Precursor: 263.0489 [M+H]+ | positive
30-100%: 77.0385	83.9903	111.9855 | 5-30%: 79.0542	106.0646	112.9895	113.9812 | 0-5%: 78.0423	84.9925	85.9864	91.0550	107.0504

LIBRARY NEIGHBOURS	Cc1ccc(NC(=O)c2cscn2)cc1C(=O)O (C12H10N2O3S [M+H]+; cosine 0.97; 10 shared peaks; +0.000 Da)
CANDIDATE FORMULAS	C12H7F5O (-0.3 ppm), C12H10N2O3S (+1.6 ppm), C11H12ClFO4 (+3.1 ppm), C10H12FO5P (+3.8 ppm), C9H9ClF2N4O (-6.4 ppm); 45 CHNOPSFCl formulas within 10 ppm
FORMULA	C12H10N2O3S
DIAGNOSTIC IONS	77.0385 = phenyl
SMILES	Cc1ccc(C(=O)O)cc1NC(=O)c1cscn1
INSTRUMENT	Bruker timsTOF Pro 2
COLLISION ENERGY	60 eV
CCS	157.3
